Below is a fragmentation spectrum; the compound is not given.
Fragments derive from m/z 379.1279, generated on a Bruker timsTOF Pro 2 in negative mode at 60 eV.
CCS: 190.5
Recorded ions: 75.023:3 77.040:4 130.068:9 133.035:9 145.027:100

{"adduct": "[M+HCOO]-", "neutral_mass": "334.1293", "formula": "C18H17F3N2O", "groups": "urea, benzene ring, trifluoromethyl", "name": "3-(2,3-dihydro-1H-inden-1-yl)-1-{[4-(trifluoromethyl)phenyl]methyl}urea", "smiles": "O=C(NCc1ccc(C(F)(F)F)cc1)NC1CCc2ccccc21"}
